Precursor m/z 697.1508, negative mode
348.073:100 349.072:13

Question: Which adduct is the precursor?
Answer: [2M-H]-
Question: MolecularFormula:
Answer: C14H17F2NO5S
Question: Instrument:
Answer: Bruker timsTOF Pro 2
Question: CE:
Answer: 20 eV
Question: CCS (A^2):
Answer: 249.1
